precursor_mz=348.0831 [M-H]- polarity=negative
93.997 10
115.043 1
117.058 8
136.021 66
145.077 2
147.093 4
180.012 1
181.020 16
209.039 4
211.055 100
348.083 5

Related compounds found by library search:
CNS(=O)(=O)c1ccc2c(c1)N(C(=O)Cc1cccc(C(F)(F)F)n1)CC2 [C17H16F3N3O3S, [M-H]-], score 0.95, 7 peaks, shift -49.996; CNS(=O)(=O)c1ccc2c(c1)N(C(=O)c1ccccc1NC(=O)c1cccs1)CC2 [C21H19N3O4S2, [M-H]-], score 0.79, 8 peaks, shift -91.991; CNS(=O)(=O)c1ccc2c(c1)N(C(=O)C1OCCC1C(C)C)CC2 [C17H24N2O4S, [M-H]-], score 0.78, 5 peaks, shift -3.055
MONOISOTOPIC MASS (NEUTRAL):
349.0896
Deduce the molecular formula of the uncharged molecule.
C16H16FN3O3S
Candidate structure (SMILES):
c1cc(S(=O)(=O)NC)cc2c1CCN2C(=O)Cc1ncccc1F
Instrument:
Bruker timsTOF Pro 2
Collision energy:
stepped 20/40/60 eV
CCS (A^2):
174.9
